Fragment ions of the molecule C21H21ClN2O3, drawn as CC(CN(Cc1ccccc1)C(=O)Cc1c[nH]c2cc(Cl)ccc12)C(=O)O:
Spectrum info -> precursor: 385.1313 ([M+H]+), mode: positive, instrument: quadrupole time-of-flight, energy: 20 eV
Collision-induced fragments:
385.132 185
367.121 642
311.095 268
282.068 141
254.073 999
240.058 102
194.118 424
192.021 35
176.108 148
164.027 240
120.081 123
104.071 98
91.055 244
86.061 31
Ion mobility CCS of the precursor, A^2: 191.1
